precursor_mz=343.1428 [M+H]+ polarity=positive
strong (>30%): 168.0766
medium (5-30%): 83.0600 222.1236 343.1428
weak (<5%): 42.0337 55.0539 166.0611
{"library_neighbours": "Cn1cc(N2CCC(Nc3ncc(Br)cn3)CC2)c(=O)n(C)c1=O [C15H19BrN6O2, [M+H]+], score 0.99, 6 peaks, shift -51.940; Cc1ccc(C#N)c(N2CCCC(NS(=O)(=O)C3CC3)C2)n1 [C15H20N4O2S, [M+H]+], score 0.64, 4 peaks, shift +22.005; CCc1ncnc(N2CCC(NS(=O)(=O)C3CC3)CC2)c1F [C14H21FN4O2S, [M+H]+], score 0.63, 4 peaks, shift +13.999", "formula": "C14H22N4O4S", "fragments": "222.1236 C11H16N3O2+, 168.0766 C7H10N3O2+, 83.0600 C4H7N2+", "name": "N-[1-(1,3-dimethyl-2,4-dioxo-1,2,3,4-tetrahydropyrimidin-5-yl)piperidin-4-yl]cyclopropanesulfonamide", "smiles": "S(=O)(=O)(NC1CCN(c2cn(C)c(=O)n(C)c2=O)CC1)C1CC1", "instrument": "Orbitrap ID-X", "collision_energy": "merged NCE 20/30/60"}
